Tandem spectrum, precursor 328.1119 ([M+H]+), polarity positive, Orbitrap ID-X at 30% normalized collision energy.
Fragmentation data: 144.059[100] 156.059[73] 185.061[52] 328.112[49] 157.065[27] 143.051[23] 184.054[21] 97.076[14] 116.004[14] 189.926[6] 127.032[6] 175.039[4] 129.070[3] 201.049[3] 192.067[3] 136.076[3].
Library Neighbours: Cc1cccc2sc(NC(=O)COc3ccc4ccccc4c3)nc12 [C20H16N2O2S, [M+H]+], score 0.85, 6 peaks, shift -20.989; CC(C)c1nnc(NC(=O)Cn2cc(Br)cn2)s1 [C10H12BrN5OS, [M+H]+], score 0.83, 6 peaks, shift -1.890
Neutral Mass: 327.1041
Formula: C17H17N3O2S
Groups: amide; benzene ring
Smiles: c1cc(OCC(=O)Nc2nnc(C(C)C)s2)cc2ccccc12
